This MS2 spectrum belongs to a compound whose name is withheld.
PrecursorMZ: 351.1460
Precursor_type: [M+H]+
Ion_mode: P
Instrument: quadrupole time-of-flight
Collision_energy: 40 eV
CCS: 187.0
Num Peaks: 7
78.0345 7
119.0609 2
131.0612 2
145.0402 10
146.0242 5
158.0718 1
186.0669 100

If [M+H]+ is correct, the neutral compound is 351.1460 - 1.0073 = 350.1387 Da.
A 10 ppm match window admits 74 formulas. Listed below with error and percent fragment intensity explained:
C12H18N10OS +0.4 ppm, 100%
C16H19FN4O4 -0.9 ppm, 100%
C17H23N2O4P -2.3 ppm, 100%
C19H18N4O3 +2.4 ppm, 100%
Equal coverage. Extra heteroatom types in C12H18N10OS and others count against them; C19H18N4O3 stands (+2.4 ppm, RDBE 13).
Fragment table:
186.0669 C10H8N3O+, loss of C9H11NO2
146.0242 C8H4NO2+, loss of C11H15N3O
78.0345 C5H4N+, loss of C14H15N3O3
Each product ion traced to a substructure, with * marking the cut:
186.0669 *C(=O)c1cnn(-c2ccccn2)c1C
146.0242 *C(=O)Nc1ccccc1C(*)=O
78.0345 *c1ccccn1
The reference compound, CCOC(=O)c1ccccc1NC(=O)c1cnn(-c2ccccn2)c1C, has the formula C19H18N4O3.
